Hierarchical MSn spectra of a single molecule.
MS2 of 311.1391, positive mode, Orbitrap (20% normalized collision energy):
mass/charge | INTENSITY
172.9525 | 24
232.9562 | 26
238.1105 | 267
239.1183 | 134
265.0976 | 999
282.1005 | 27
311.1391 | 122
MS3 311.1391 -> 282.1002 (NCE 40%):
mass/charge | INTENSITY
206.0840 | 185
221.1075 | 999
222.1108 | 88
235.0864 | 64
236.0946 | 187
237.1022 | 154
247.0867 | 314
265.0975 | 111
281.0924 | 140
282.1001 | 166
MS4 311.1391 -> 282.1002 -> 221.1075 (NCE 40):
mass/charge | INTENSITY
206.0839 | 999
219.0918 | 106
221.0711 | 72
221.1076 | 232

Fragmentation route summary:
C18H19N2O3+ -(C2H5)-> C16H14N2O3+ -(CHO3)-> C15H13N2+
Adduct: [M+H]+
Formula: C18H18N2O3
Smiles: c1ccc2c(c1)C(=Cc1[nH]c(C)c(C(=O)OCC)c1C)C(=O)N2
Name: VEGF Receptor 2 Kinase Inhibitor I
